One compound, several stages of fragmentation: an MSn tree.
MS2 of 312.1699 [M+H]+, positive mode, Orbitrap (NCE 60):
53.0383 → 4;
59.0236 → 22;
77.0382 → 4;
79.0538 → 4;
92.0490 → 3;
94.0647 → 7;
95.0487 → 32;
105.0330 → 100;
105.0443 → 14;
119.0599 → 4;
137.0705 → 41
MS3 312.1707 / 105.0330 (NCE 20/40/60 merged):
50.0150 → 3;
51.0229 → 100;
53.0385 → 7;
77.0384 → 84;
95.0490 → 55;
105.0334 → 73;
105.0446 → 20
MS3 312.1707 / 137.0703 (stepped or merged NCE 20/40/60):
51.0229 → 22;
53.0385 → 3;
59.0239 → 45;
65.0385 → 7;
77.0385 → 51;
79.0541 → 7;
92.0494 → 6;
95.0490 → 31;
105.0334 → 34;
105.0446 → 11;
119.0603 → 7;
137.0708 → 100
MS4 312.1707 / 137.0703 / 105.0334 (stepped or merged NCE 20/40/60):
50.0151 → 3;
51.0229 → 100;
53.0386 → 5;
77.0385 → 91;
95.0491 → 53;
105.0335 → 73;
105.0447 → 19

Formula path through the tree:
C18H22N3O2+, minus C11H17N3O gives C7H5O+
C18H22N3O2+, minus C11H13NO gives C7H9N2O+, minus H4N2 gives C7H5O+
- Provide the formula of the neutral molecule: C18H21N3O2
- Assigned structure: CC(C)(C)N(NC(=O)Nc1ccccc1)C(=O)c1ccccc1
